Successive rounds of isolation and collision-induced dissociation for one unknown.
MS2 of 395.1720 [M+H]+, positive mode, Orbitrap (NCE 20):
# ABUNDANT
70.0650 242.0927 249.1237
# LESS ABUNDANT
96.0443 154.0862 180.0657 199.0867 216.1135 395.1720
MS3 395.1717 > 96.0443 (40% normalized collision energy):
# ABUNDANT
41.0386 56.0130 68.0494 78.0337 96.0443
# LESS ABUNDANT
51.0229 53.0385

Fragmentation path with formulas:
C21H23N4O4+ -(C16H17N3O3)-> C5H6NO+
Which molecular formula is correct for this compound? C21H22N4O4
Propose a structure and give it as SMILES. COc1cccc(NC(=O)N2CCC(Oc3cnc4ccccc4n3)C2)c1OC
